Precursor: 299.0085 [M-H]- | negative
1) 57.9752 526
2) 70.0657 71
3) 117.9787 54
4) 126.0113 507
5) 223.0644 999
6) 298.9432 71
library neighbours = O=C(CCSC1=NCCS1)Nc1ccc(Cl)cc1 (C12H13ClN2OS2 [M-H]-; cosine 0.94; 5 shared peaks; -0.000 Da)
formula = C12H13ClN2OS2
fragments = 126.0113 C6H5ClN-; 117.9787 C3H4NS2-; 57.9752 CNS-
smiles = O=C(CCSC1=NCCS1)Nc1ccccc1Cl
name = N-(2-chlorophenyl)-3-(4,5-dihydro-1,3-thiazol-2-ylsulfanyl)propanamide
instrument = Orbitrap ID-X
collision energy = NCE 30%
